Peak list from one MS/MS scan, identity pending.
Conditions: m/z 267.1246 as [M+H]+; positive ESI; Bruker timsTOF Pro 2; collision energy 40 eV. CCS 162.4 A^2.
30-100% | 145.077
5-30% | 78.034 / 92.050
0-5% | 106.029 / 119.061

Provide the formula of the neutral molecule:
C15H14N4O
Groups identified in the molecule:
amide, benzene ring, pyridine, imidazole
Deduced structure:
CC(NC(=O)c1ccccn1)c1nc2ccccc2[nH]1
